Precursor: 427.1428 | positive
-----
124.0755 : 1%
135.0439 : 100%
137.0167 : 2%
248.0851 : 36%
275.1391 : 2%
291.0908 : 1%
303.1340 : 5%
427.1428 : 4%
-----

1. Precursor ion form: [M+H]+
2. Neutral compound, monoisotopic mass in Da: 426.1362
3. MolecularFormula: C21H22N4O4S
4. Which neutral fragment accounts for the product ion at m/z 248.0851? C9H9NO3
5. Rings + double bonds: 13
6. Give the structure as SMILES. O=C(CN1CCC(c2nc(-c3cccs3)no2)CC1)NCc1ccc2c(c1)OCO2
7. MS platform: Orbitrap ID-X
8. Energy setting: NCE 30%
